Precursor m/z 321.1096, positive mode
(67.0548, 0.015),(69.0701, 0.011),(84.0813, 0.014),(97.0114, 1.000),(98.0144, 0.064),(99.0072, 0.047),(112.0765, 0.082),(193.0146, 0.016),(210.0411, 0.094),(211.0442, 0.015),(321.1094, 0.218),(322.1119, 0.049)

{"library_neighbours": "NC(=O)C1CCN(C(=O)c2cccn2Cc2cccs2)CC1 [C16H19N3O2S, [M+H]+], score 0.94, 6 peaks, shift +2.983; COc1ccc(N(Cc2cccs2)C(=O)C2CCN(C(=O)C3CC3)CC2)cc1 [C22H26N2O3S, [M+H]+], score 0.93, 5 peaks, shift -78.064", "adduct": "[M+H]+", "candidate_formulas": "C12H17FN2O7 (+1.1 ppm), C16H20N2OS2 (+1.9 ppm), C12H21Cl2F3N2 (-3.3 ppm), C17H21O2PS (+7.3 ppm); 68 CHNOPSFCl formulas within 10 ppm", "formula": "C16H20N2OS2", "fragments": "210.0411 C10H12NS2+; 112.0765 C6H10NO+; 97.0114 C5H5S+", "smiles": "C(=O)(C1CCC(N)C1)N(Cc1cccs1)Cc1cccs1", "instrument": "Bruker timsTOF Pro 2", "collision_energy": "20/40/60 eV combined", "ccs": "174.7"}
